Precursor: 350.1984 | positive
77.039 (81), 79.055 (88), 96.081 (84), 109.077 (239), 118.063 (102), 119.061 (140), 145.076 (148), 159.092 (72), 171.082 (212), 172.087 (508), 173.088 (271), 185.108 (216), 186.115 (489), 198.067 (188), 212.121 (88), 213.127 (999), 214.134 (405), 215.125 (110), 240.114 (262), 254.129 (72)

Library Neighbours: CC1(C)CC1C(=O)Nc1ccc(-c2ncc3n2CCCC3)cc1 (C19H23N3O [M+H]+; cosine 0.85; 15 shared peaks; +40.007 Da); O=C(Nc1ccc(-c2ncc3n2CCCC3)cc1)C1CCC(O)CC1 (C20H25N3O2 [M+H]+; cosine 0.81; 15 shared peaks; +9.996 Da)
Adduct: [M+H]+
Neutral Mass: 349.1903
Formula: C20H23N5O
Fragments: 240.114 C14H14N3O+, 186.115 C12H14N2+, 172.087 C10H10N3+
Diagnostic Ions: 77.039 = phenyl
Groups: amide, benzene ring, imidazole, pyrazole
Smiles: Cc1n[nH]c(C)c1CC(=O)Nc1ccc(-c2ncc3n2CCCC3)cc1
Instrument: Bruker timsTOF Pro 2
Collision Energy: 60 eV
Ccs: 196.3
